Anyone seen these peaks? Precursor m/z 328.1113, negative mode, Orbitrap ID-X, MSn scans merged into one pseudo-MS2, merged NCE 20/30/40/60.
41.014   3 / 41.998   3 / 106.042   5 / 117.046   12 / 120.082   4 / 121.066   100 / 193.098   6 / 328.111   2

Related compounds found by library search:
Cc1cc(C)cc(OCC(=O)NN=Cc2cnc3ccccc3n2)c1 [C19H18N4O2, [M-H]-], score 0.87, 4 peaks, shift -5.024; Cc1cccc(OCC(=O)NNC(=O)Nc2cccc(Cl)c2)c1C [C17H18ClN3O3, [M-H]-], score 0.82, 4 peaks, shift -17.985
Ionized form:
[M-H]-
Candidate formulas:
C14H23ClF3NS (-1.8 ppm), C9H17F6N3O3 (+3.5 ppm), C17H19N3O2S (-3.7 ppm); 27 CHNOPSFCl formulas within 5 ppm
Neutral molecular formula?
C17H19N3O2S
Give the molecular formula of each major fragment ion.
193.098 C10H13N2O2-, 121.066 C8H9O-, 120.082 C8H10N-, 106.042 C7H6O-, 41.998 CNO-
Please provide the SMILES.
Cc1ccc(C)c(OCC(=O)NNC(=S)Nc2ccccc2)c1
